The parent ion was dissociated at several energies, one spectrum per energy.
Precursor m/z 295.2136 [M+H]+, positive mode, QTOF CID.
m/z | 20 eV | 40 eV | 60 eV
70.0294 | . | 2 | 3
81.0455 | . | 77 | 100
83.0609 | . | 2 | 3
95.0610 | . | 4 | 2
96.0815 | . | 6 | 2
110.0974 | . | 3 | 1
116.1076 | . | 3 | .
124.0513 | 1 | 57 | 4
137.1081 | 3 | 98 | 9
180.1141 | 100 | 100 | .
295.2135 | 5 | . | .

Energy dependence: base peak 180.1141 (C9H14N3O+) at low CE -> 81.0455 (C4H5N2+) at high CE.
fragments: 180.1141 C9H14N3O+; 137.1081 C8H13N2+; 124.0513 C5H6N3O+; 81.0455 C4H5N2+
formula: C15H26N4O2
smiles: CCC1COCCN1C(=O)NCc1nccn1CC(C)C
name: 3-ethyl-N-{[1-(2-methylpropyl)-1H-imidazol-2-yl]methyl}morpholine-4-carboxamide
